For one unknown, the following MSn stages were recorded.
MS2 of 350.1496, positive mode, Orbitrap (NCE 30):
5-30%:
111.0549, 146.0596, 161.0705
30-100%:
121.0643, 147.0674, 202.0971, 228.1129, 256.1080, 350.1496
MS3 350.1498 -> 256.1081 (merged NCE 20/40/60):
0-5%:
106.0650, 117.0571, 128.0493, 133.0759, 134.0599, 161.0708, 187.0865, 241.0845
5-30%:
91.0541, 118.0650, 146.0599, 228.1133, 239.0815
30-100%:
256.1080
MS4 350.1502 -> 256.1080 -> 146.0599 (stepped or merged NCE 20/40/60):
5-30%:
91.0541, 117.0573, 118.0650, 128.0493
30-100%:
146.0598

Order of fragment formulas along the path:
C20H20N3O3+ -(C6H6O)-> C14H14N3O2+ -(C5H6N2O)-> C9H8NO+
1. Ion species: [M+H]+
2. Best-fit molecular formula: C20H19N3O3
3. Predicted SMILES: Cc1ccc(Oc2ccc(NC(=O)C(C)Oc3ccccc3)cc2)nn1
